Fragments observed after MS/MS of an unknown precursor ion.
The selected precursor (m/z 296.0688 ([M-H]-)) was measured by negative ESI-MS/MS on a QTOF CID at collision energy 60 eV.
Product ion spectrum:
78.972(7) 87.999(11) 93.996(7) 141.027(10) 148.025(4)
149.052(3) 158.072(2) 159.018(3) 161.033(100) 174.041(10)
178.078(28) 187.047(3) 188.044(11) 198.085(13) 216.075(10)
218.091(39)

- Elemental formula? C10H14F3N3O2S
- What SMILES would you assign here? CS(=O)(=O)N1CCC(c2ncc(C(F)(F)F)[nH]2)CC1
